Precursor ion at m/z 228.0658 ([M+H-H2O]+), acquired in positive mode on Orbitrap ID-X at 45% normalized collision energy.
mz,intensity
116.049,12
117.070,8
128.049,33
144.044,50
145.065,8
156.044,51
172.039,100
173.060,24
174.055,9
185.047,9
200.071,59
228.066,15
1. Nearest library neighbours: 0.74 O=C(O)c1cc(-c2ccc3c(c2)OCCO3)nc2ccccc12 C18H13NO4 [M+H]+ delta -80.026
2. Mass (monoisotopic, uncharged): 245.0688
3. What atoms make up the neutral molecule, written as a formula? C13H11NO4
4. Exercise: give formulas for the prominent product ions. 200.071 C12H10NO2+; 172.039 C10H6NO2+; 156.044 C10H6NO+
5. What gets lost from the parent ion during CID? CO (carbon monoxide) to 200.071
6. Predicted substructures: carboxylic acid; benzene ring
7. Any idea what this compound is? 4-(2,3-dihydro-1,4-benzodioxin-6-yl)-1H-pyrrole-3-carboxylic acid
8. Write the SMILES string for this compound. O=C(O)c1c[nH]cc1-c1ccc2c(c1)OCCO2
